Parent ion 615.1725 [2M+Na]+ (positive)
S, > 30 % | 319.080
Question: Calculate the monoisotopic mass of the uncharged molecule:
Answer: 296.0909
Question: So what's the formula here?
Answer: C15H12N4O3
Question: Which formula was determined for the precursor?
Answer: C30H24N8NaO6+
Question: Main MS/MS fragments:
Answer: 319.080 C15H12N4NaO3+
Question: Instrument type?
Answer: Bruker timsTOF Pro 2
Question: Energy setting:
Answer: 40 eV
Question: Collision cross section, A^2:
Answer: 223.5
